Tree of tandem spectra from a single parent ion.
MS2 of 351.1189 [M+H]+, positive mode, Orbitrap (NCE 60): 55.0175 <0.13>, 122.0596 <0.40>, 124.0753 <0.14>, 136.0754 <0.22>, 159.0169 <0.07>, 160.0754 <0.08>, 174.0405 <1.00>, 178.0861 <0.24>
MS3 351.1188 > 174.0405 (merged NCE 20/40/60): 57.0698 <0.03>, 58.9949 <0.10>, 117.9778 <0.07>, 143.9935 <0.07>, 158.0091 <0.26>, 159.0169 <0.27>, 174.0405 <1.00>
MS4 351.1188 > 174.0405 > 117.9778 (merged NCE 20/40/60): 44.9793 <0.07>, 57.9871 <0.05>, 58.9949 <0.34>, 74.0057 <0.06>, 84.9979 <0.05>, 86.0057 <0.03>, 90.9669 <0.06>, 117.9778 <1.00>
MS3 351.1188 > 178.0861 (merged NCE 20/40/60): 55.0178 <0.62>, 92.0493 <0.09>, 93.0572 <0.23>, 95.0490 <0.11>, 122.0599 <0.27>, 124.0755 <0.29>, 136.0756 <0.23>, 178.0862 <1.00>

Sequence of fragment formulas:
C17H23N2O2S2+ -(C10H11NO2)-> C7H12NS2+ -(C4H8)-> C3H4NS2+
C17H23N2O2S2+ -(C7H11NS2)-> C10H12NO2+
FORMULA	C17H22N2O2S2
SMILES	COc1ccc(NC(=O)CCSc2nc(C(C)(C)C)cs2)cc1
